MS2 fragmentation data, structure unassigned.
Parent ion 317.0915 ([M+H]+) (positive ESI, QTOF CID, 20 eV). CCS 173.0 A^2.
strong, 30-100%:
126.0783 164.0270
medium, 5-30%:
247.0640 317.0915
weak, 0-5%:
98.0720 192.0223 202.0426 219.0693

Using [M+H]+, the arithmetic 317.0915 - 1.0073 gives 316.0842 Da for M.
Taking C14H13ClN6O from the 70 candidates at 10 ppm (+0.9 ppm error, RDBE 11).
Major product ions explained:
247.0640 C13H12ClN2O+, loss of CH2N4
192.0223 C10H7ClNO+, loss of C4H7N5
164.0270 C9H7ClN+, loss of C5H7N5O
126.0783 C4H8N5+, loss of C10H6ClNO
Cleaved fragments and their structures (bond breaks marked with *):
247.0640 *C1(NC(=O)Cc2c[nH]c3cc(Cl)ccc23)CC1
192.0223 *C(=O)Cc1c[nH]c2cc(Cl)ccc12
164.0270 *Cc1c[nH]c2cc(Cl)ccc12
126.0783 *NC1(c2nnn[nH]2)CC1
Best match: O=C(Cc1c[nH]c2cc(Cl)ccc12)NC1(c2nnn[nH]2)CC1 [C14H13ClN6O]
